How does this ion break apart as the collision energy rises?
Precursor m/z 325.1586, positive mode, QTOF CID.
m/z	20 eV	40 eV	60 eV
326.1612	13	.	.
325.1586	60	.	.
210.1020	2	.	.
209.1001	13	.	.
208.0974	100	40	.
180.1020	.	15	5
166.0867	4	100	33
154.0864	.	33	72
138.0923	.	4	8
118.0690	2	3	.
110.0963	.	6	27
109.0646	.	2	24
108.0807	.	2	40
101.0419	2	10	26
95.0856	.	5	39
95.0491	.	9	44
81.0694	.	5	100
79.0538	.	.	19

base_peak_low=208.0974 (C11H14NO3+); base_peak_high=81.0694 (C6H9+)
1. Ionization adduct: [M+H]+
2. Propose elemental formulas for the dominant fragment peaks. 208.0974 C11H14NO3+; 180.1020 C10H14NO2+; 166.0867 C9H12NO2+; 154.0864 C8H12NO2+; 110.0963 C7H12N+; 109.0646 C7H9O+; 108.0807 C7H10N+; 101.0419 C5H9S+
3. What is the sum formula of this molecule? C16H24N2O3S
4. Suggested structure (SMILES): O=C(CCN1C(=O)C2CCCCC2C1=O)NC1CCSCC1
